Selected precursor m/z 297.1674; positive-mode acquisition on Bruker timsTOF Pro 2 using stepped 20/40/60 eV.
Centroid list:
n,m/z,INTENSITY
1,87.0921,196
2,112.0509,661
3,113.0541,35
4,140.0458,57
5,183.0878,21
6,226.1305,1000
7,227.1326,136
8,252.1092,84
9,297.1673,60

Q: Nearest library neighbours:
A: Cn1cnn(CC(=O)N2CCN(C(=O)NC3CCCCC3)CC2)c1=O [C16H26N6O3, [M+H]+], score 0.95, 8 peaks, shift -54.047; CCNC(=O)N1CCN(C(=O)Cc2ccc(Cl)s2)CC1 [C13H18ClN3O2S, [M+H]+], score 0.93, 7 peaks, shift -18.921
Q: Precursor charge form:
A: [M+H]+
Q: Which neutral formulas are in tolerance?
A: C12H20N6O3 (+1.5 ppm), C10H22F2N6S (+2.2 ppm), C10H17FN10 (-6.9 ppm), C20H21FO (+8.4 ppm), C9H24N6O3S (-9.9 ppm); 21 CHNOPSFCl formulas within 10 ppm
Q: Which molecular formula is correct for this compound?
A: C12H20N6O3
Q: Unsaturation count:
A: 6
Q: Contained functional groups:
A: amide, urea, piperazine
Q: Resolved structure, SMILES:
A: CCNC(=O)N1CCN(C(=O)Cn2ncn(C)c2=O)CC1
Q: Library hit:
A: N-ethyl-4-[2-(4-methyl-5-oxo-4,5-dihydro-1H-1,2,4-triazol-1-yl)acetyl]piperazine-1-carboxamide
